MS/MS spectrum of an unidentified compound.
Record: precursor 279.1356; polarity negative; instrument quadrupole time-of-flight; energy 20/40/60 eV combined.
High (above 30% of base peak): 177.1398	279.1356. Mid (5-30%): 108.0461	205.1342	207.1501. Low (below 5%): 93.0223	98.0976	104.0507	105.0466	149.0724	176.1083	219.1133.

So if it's [M-H]-, the molecule itself is 279.1356 + 1.0073 = 280.1429 Da.
18 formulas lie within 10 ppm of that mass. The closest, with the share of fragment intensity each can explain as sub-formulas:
C14H20N2O4 +2.0 ppm, 100%
C8H21N6O3P +5.7 ppm, 95%
C12H17FN6O -6.8 ppm, 93%
Of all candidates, C14H20N2O4 explains the product ions best (+2.0 ppm, RDBE 6).
Annotated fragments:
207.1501 C12H19N2O-, loss of C2O3
205.1342 C12H17N2O-, loss of C2H2O3
177.1398 C11H17N2-, loss of C3H2O4
108.0461 C6H6NO-, loss of C8H13NO3
98.0976 C6H12N-, loss of C8H7NO4
Fragment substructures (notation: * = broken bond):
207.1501 *c1ccnc(C(=O)N(C)C(*)CC(C)C)c1
205.1342 *c1ccnc(C(=O)N(C)C(*)CC(C)C)c1
108.0461 *c1cc(OC)ccn1
98.0976 *C(CC(C)C)N(*)C
With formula C14H20N2O4, the structure that explains the spectrum is COc1ccnc(C(=O)N(C)C(CC(C)C)C(=O)O)c1.
